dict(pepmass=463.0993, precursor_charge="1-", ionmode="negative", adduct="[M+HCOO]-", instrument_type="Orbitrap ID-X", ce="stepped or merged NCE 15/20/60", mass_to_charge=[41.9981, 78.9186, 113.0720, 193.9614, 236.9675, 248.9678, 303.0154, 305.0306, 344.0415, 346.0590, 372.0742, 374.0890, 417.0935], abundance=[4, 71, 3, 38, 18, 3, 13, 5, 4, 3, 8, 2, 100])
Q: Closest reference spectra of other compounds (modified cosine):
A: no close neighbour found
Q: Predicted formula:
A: C19H23BrN4O2
Q: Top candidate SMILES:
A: NC(=O)C1CCCN1C1CCN(C(=O)c2cc3c(Br)cccc3[nH]2)CC1
